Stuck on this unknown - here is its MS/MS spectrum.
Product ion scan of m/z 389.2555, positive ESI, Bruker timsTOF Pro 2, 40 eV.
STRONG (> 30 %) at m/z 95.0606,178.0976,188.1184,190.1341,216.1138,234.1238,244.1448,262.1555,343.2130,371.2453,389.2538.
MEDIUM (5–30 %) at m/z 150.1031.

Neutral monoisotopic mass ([M+H]+): 389.2555 - 1.0073 = 388.2482 Da
There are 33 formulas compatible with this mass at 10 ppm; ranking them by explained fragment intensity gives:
C21H32N4O3 +2.0 ppm, 100%
C17H28N10O +8.9 ppm, 93%
C11H30F2N10O3 +3.0 ppm, 69%
C17H36F3N2O2P +4.1 ppm, 66%
C14H32N10OS +0.2 ppm, 62%
Best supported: C21H32N4O3, mass error +2.0 ppm, RDBE 8.
Consistent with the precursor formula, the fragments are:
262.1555 C14H20N3O2+, loss of C7H13NO
244.1448 C14H18N3O+, loss of C7H15NO2
216.1138 C12H14N3O+, loss of C9H19NO2
188.1184 C11H14N3+, loss of C10H19NO3
95.0606 C5H7N2+, loss of C16H26N2O3
Cleaved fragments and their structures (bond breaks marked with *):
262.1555 *C(=O)C1CN(CC2(O)CCC2)CC1c1cnn(C)c1
244.1448 *C(=O)C1CN(CC2(*)CCC2)CC1c1cnn(C)c1
216.1138 *C1CN(CC2(O)CCC2)CC1c1cnn(*)c1
95.0606 *C(*)c1cnn(C)c1
Answer: C21H32N4O3, Cn1cc(C2CN(CC3(O)CCC3)CC2C(=O)N2CCOCC23CCC3)cn1
